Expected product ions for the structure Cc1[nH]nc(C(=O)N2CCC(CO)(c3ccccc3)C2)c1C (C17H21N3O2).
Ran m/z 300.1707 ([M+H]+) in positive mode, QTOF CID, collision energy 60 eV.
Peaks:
68.0496  31 (C4H6N+)
91.0545  207 (C7H7+)
95.0608  36 (C5H7N2+)
123.0558  1000 (C6H7N2O+)
128.0625  22 (C10H8+)
